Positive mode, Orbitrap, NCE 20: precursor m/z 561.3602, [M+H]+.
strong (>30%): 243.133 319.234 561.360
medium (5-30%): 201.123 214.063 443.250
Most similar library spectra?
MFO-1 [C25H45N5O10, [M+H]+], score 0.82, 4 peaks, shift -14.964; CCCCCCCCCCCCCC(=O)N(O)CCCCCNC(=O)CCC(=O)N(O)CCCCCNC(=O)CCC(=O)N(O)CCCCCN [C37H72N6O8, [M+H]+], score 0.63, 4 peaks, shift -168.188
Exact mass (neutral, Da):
560.3534
Possible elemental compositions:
C25H48N6O8 (-0.8 ppm), C24H52N2O12 (+1.6 ppm), C27H42F2N10O (+3.2 ppm), C25H52Cl2F2N6O (-3.3 ppm), C24H53ClN4O8 (-4.0 ppm); 90 CHNOPSFCl formulas within 5 ppm
Predicted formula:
C25H48N6O8
Identify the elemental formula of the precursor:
C25H49N6O8+
Major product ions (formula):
443.250 C20H35N4O7+, 319.234 C14H31N4O4+, 243.133 C11H19N2O4+, 201.123 C9H17N2O3+
Class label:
Carboxylic acid derivatives
What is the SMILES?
O=C(CCC(=O)NCCCCCN(O)C(C)=O)N(O)CCCCCNC(=O)CCC(=O)N(O)CCCCCN
Any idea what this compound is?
deferoxamine
Known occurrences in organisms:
Streptomyces coelicolor, Streptomyces albidoflavus, Streptomyces pilosus, Streptomyces venezuelae and others
